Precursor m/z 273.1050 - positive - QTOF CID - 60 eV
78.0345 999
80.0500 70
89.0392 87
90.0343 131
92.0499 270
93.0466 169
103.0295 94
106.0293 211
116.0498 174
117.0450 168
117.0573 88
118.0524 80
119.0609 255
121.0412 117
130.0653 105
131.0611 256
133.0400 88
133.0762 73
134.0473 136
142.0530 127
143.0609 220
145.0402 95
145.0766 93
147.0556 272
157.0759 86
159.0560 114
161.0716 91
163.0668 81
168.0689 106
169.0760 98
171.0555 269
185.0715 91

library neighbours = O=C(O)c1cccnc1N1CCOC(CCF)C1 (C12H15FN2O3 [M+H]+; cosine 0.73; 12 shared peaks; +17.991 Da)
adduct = [M+H]+
candidate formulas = C13H18FO3P (-0.1 ppm), C12H14F2N2O3 (+1.7 ppm), C9H15F3N2O4 (-2.5 ppm), C12H14F6 (-8.3 ppm), C10H14ClFN6 (+9.1 ppm); 28 CHNOPSFCl formulas within 10 ppm
formula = C12H14F2N2O3
fragments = 171.0555 C10H7N2O+; 147.0556 C8H7N2O+; 119.0609 C7H7N2+
smiles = CC1(C(F)F)CN(c2ncccc2C(=O)O)CCO1
